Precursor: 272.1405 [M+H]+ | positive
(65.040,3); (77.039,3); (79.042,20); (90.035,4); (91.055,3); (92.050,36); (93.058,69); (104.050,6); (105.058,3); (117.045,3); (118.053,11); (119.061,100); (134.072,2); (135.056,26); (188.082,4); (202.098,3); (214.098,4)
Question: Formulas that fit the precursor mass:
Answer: C9H23Cl2N5 (+0.6 ppm), C8H17N9S (+1.7 ppm), C13H22NO3P (-1.9 ppm), C15H17N3O2 (+4.2 ppm), C10H18ClN7 (+7.4 ppm); 19 CHNOPSFCl formulas within 10 ppm
Question: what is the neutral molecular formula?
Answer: C15H17N3O2
Question: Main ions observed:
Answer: 135.056 C7H7N2O+; 119.061 C7H7N2+; 93.058 C6H7N+; 92.050 C6H6N+; 79.042 C5H5N+
Question: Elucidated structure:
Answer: CC1(c2nc(Cc3cccnc3)no2)CC2CCC1O2
Question: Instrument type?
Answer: Bruker timsTOF Pro 2
Question: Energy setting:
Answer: 60 eV
